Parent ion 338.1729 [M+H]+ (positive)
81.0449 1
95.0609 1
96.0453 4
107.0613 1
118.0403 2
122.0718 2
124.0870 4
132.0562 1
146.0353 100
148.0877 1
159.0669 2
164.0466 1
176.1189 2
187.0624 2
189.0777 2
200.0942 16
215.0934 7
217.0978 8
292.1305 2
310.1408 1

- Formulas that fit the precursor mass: C19H22F3NO (+0.8 ppm), C17H19N7O (+1.5 ppm), C13H24F5NO3 (-6.0 ppm), C14H25F2N3O2S (+6.1 ppm); 39 CHNOPSFCl formulas within 10 ppm
- Chemical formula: C17H19N7O
- Annotate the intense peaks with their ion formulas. 215.0934 C11H11N4O+, 200.0942 C10H10N5+, 146.0353 C7H4N3O+, 124.0870 C6H10N3+, 96.0453 C5H6NO+
- Structure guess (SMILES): CN(Cc1ncccn1)C1CCN(C(=O)c2cc3ncccn3n2)C1
- Instrument: Bruker timsTOF Pro 2
- Energy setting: 40 eV
- CCS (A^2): 177.9
